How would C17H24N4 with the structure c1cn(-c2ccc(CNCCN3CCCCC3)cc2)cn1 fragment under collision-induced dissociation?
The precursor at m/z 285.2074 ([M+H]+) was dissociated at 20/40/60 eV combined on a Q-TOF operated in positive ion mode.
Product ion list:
m/z | 77.0387 | 84.0800 | 86.0959 | 103.0546 | 112.1125 | 130.0654 | 156.0669 | 157.0765 | 200.1186 | 285.2088
Abundance | 3.1 | 2.7 | 2.8 | 11.0 | 100.0 | 26.4 | 2.4 | 74.3 | 10.7 | 36.4
